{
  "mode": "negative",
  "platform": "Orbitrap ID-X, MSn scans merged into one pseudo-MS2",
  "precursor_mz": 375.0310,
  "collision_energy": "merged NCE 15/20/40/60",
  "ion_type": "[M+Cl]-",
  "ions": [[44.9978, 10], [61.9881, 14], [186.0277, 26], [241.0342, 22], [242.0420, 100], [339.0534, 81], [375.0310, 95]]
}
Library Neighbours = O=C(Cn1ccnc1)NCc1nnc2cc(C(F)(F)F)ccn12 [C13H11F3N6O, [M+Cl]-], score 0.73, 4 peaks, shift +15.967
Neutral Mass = 340.0606
Formula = C14H11F3N4OS
Precursor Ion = C14H11ClF3N4OS-
Fragments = 339.0534 C14H10F3N4OS-, 241.0342 C9H4F3N4O-
Smiles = O=C(Cc1ccsc1)NCc1nnc2cc(C(F)(F)F)ccn12
